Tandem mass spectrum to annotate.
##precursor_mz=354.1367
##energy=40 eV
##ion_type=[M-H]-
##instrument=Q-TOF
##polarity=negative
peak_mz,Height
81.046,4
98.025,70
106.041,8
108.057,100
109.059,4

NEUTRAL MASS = 355.1445
PRECURSOR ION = C18H17FN5O2-
FRAGMENTS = 108.057 C5H6N3-, 106.041 C5H4N3-, 98.025 C4H4NO2-, 81.046 C4H5N2-
FORMULA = C18H18FN5O2
RDBE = 12
GROUPS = amide; benzene ring; indole; pyrazole; aryl fluoride
NAME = N-[3-(6-fluoro-1H-indol-3-yl)-1-oxo-1-{1H,2H,3H-pyrazolo[1,5-a]imidazol-1-yl}propan-2-yl]acetamide
SMILES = CC(=O)NC(Cc1c[nH]c2cc(F)ccc12)C(=O)N1CCn2nccc21
